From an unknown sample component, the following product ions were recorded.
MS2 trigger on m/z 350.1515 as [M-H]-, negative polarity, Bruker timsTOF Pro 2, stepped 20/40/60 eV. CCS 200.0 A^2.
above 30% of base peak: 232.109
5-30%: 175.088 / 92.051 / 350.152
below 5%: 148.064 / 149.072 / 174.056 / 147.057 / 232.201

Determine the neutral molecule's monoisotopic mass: 351.1583
Ion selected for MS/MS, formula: C20H20N3O3-
Looking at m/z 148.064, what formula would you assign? C8H8N2O-
If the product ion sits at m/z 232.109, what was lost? C8H6O
Molecular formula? C20H21N3O3
Identify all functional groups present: amide, benzene ring
Compound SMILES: O=C(Cc1ccccc1)NCC(=O)Nc1ccc(C(=O)NC2CC2)cc1
